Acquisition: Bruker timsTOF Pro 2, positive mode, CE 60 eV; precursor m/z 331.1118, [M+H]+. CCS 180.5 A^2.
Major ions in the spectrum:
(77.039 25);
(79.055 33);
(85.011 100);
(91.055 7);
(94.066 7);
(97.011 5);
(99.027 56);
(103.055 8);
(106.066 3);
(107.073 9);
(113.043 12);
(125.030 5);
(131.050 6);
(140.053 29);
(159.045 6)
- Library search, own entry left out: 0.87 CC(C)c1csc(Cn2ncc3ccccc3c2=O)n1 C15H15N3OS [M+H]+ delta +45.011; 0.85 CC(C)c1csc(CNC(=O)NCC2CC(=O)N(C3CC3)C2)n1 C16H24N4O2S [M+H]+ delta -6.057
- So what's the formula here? C17H18N2O3S
- How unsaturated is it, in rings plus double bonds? 10
- Connectivity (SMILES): CC(C)c1csc(CNC(=O)c2oc3ccccc3c2CO)n1
